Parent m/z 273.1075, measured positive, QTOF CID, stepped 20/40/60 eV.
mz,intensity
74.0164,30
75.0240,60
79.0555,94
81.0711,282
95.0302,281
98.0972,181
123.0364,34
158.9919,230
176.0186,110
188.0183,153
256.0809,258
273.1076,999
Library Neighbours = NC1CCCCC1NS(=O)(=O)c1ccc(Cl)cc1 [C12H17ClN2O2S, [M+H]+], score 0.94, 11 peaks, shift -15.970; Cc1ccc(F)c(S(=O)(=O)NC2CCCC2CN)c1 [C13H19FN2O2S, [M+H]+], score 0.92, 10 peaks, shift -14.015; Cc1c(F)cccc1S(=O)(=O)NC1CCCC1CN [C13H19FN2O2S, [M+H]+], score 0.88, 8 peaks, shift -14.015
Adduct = [M+H]+
Formula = C12H17FN2O2S
Fragments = 256.0809 C12H15FNO2S+; 158.9919 C6H4FO2S+; 98.0972 C6H12N+; 95.0302 C6H4F+; 81.0711 C6H9+
Smiles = NCC1CCCC1NS(=O)(=O)c1ccccc1F
